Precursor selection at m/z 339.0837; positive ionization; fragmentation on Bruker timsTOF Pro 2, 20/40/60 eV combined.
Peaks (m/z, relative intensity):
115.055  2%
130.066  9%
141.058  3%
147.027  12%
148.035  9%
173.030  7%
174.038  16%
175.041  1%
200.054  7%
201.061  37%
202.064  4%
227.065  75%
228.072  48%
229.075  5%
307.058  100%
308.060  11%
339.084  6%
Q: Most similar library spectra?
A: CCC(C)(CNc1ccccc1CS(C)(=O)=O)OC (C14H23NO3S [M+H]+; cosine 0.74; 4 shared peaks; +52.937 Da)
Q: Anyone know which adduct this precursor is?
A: [M+H]+
Q: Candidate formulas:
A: C15H18N2O3S2 (+1.6 ppm), C12H11FN6O5 (-3.2 ppm), C16H19O4PS (+6.7 ppm), C17H16F2O3S (-7.1 ppm), C7H21Cl2N6O3P (-7.6 ppm); 109 CHNOPSFCl formulas within 10 ppm
Q: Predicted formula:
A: C15H18N2O3S2
Q: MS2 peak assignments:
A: 307.058 C14H15N2O2S2+; 227.065 C13H11N2S+; 200.054 C12H10NS+; 174.038 C10H8NS+
Q: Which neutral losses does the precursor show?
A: CH4O (methanol) to 307.058
Q: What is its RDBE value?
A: 8
Q: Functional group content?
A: methoxy, aniline nitrogen, sulfonamide, benzene ring, thiazole
Q: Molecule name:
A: 1-methanesulfonyl-5-[2-(1-methoxyethyl)-1,3-thiazol-4-yl]-2,3-dihydro-1H-indole
Q: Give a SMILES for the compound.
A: COC(C)c1nc(-c2ccc3c(c2)CCN3S(C)(=O)=O)cs1
